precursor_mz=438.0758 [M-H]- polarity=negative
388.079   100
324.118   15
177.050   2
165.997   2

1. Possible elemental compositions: C18H15F2N3O8 (+0.8 ppm), C19H19F2N3O3S2 (-1.2 ppm), C13H18F5N3O6S (-1.3 ppm), C19H22ClF4NS2 (+2.8 ppm); 141 CHNOPSFCl formulas within 5 ppm
2. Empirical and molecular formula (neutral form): C19H19F2N3O3S2
3. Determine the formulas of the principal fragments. 388.079 C18H18N3O3S2-, 324.118 C18H18N3OS-
4. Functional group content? amide, sulfone, benzene ring, thiophene, pyrazole
5. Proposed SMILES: Cc1nn(CCNC(=O)c2ccccc2S(=O)(=O)C(F)F)c(C)c1-c1ccsc1
6. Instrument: Orbitrap ID-X
7. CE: NCE 15
